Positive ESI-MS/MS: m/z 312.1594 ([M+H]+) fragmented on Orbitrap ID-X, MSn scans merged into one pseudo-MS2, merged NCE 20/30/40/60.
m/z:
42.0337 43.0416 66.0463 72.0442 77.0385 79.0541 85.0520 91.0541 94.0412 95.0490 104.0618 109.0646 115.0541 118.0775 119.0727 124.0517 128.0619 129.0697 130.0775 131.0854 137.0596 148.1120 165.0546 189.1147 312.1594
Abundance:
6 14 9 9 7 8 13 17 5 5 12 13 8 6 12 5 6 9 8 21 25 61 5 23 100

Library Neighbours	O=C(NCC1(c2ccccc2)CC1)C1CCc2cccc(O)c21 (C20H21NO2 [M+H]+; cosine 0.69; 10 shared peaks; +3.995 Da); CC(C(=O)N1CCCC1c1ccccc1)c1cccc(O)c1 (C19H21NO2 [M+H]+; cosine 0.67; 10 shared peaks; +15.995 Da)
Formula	C19H21NO3
Fragments	189.1147 C12H15NO+, 148.1120 C10H14N+, 137.0596 C8H9O2+, 131.0854 C10H11+, 91.0541 C7H7+
Smiles	c1(C2CCN(C(=O)COc3ccc(OC)cc3)C2)ccccc1
